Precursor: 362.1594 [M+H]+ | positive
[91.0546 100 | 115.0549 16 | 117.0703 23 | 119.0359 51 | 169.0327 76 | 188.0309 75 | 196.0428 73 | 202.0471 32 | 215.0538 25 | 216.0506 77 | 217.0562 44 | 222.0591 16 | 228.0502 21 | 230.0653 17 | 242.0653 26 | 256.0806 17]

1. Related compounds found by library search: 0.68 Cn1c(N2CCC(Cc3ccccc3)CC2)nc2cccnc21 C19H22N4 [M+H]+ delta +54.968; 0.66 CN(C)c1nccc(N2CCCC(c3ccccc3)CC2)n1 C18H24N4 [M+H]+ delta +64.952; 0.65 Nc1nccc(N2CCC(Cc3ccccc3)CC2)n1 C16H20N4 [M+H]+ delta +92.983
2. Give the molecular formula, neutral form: C18H18F3N5
3. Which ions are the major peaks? 242.0653 C9H7F3N5+, 216.0506 C7H5F3N5+, 215.0538 C8H6F3N4+, 196.0428 C7H4F2N5+, 169.0327 C6H3F2N4+, 119.0359 C5H3N4+, 117.0703 C9H9+, 91.0546 C7H7+
4. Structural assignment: C1CN(c2nc(C(F)(F)F)nc3[nH]cnc23)CCC1Cc1ccccc1
5. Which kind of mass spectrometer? Bruker timsTOF Pro 2
6. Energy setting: 60 eV
7. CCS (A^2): 185.5
